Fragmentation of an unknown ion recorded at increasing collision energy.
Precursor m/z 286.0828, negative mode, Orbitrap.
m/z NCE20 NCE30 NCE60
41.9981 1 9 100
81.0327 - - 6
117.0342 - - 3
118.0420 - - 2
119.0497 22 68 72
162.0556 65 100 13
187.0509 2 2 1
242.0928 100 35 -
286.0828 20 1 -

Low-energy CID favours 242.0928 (C13H12N3O2-), whereas high-energy CID favours 41.9981 (CNO-).
Adduct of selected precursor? [M-H]-. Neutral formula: C14H13N3O4. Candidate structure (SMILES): O=C(O)Cn1ccc(NC(=O)c2ccc3c(c2)CCO3)n1.
